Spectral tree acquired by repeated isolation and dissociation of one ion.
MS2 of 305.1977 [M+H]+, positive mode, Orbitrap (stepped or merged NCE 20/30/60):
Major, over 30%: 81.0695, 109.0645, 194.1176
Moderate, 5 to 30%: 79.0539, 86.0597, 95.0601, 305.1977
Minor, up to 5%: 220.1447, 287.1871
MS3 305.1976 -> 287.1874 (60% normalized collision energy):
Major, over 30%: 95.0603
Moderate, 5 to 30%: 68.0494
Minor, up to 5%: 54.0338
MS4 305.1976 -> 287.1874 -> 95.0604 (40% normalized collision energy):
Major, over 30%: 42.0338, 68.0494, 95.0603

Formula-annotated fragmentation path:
C16H25N4O2+ -(H2O)-> C16H23N4O+ -(C11H16N2O)-> C5H7N2+
- What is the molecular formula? C16H24N4O2
- Translate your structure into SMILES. Cn1cnc(CNC(=O)C2CCCCC2N2CCCC2=O)c1
- Can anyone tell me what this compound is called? rac-(1R,2S)-N-[(1-methyl-1H-imidazol-4-yl)methyl]-2-(2-oxopyrrolidin-1-yl)cyclohexane-1-carboxamide
